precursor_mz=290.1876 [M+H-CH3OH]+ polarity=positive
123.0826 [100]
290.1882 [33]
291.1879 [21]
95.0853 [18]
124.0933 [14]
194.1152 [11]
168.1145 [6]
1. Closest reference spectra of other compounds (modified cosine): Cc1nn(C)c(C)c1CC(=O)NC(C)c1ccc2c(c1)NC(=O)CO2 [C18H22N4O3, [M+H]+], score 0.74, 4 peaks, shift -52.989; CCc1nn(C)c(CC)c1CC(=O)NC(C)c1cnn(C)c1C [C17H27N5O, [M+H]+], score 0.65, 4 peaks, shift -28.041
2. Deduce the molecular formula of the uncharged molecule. C17H27N3O3
3. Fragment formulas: 168.1145 C8H14N3O+, 123.0826 C8H11O+, 95.0853 C7H11+
4. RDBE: 6
5. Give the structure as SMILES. COC(=O)C1CCCCCC1NC(=O)C(C)n1nc(C)cc1C
6. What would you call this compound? methyl 2-[2-(3,5-dimethyl-1H-pyrazol-1-yl)propanamido]cycloheptane-1-carboxylate
7. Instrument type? Bruker timsTOF Pro 2
8. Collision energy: 20 eV
9. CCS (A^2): 169.2
